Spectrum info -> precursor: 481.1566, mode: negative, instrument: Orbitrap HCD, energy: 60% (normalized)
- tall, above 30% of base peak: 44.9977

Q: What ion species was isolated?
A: [M+HCOO]-
Q: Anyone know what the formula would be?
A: C18H19F3N8O2
Q: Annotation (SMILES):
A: c1cc2nnc(C(F)(F)F)n2nc1N1CC2CN(c3cc(=O)n(C)c(=O)n3C)CC2C1
